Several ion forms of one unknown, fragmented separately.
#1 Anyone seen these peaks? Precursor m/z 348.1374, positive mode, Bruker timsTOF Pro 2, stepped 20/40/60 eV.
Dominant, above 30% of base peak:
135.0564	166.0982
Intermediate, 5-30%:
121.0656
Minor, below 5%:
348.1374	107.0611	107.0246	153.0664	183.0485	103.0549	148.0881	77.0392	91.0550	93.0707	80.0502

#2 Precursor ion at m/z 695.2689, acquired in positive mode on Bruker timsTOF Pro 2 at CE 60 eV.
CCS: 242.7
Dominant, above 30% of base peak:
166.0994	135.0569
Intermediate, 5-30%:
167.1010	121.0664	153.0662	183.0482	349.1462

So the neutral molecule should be 347.1301 from 348.1374 as [M+H]+, 347.1308 from 695.2689 as [2M+H]+.
Which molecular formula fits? C17H21N3O3S
What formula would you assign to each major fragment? from the [M+H]+ precursor, 166.0982 C8H12N3O+; 135.0564 C7H7N2O+; 107.0611 C6H7N2+; 107.0246 C5H3N2O+
Identify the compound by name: N-[1-(4-methanesulfonylphenyl)ethyl]-N-methyl-5H,6H,7H-pyrrolo[1,2-a]imidazole-2-carboxamide
Structural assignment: CC(c1ccc(S(C)(=O)=O)cc1)N(C)C(=O)c1cn2c(n1)CCC2
